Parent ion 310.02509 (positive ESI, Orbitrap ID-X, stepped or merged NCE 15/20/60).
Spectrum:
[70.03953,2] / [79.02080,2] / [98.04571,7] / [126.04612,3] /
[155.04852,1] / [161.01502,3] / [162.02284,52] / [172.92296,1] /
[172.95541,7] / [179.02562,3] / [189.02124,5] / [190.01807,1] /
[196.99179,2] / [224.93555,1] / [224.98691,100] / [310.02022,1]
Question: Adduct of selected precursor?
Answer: [M+H]+
Question: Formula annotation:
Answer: C12H9Cl2N5O
Question: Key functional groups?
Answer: aniline nitrogen; benzene ring; furan; aryl chloride
Question: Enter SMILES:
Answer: Clc1ccc(Cl)c(-c2ccc(CNc3nn[nH]n3)o2)c1
